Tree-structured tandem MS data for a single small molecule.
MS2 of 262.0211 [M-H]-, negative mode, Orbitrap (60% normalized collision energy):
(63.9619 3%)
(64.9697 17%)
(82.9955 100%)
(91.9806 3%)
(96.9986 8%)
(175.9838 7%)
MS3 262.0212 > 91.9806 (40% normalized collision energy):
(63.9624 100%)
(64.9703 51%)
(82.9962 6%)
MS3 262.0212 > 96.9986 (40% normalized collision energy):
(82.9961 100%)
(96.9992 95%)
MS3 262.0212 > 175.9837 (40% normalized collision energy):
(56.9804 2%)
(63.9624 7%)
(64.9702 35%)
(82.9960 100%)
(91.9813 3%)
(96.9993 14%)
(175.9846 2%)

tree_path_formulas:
C9H12NO4S2- -(C8H10O2S)-> CH2NO2S-
C9H12NO4S2- -(C5H9O4S)-> C4H3NS-
C9H12NO4S2- -(C4H6O2)-> C5H6NO2S2-
Q: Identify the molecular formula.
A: C9H13NO4S2
Q: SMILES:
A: CN(C(C)(C)C(=O)O)S(=O)(=O)c1cccs1
